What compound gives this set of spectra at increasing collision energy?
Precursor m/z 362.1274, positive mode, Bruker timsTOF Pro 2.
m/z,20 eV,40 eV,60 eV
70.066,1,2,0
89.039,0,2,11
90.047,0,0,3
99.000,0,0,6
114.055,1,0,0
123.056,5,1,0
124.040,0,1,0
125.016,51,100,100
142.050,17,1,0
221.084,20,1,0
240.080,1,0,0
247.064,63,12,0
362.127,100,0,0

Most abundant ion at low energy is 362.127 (C18H21ClN3O3+); at high energy it is 125.016 (C7H6Cl+).
1. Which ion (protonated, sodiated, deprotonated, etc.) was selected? [M+H]+
2. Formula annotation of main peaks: 247.064 C13H12ClN2O+; 221.084 C12H14ClN2+; 142.050 C6H8NO3+; 125.016 C7H6Cl+; 89.039 C7H5+
3. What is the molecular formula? C18H20ClN3O3
4. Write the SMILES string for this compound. n1c(C)c(C(=O)N2CCC(C(=O)O)C2)c(C)n1Cc1ccc(Cl)cc1
5. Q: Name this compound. 1-{1-[(4-chlorophenyl)methyl]-3,5-dimethyl-1H-pyrazole-4-carbonyl}pyrrolidine-3-carboxylic acid
